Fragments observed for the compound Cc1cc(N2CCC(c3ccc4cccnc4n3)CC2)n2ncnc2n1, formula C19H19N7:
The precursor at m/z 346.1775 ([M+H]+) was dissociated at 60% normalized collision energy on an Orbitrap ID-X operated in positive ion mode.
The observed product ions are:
TALL (30-100%): m/z 197.1072 [C13H13N2+]
MEDIUM (5-30%): m/z 168.0679 [C11H8N2+] 169.0757 [C11H9N2+] 171.0914 [C11H11N2+] 181.0758 [C12H9N2+] 182.0835 [C12H10N2+] 195.0914 [C13H11N2+]
SHORT (0-5%): m/z 262.1342
